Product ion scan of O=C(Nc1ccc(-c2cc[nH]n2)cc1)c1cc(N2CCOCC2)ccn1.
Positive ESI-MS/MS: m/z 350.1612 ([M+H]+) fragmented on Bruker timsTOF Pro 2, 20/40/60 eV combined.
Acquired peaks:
350.1621; 1.000 (C19H20N5O2+) | 332.1515; 0.250 (C19H18N5O+) | 181.0979; 0.054 | 163.0874; 0.797 (C9H11N2O+) | 135.0920; 0.042 (C8H11N2+) | 133.0769; 0.033 (C8H9N2+) | 119.0609; 0.042 (C7H7N2+) | 107.0610; 0.030 (C6H7N2+) | 93.0454; 0.029 (C5H5N2+) | 92.0499; 0.047 (C6H6N+) | 80.0502; 0.027 (C5H6N+) | 78.0349; 0.027 (C5H4N+)
CCS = 179.0
